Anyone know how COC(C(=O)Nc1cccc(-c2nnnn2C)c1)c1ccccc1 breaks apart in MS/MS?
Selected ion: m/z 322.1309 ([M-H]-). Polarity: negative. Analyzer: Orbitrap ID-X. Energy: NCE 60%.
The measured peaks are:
Strong (above 30% of base peak):
158.0353
Medium (5-30%):
265.0976 143.0243 131.0482 117.0452 115.0297 43.0184 [C2H3O-] 42.0093 41.9981 [CNO-] 41.0028 [C2HO-]
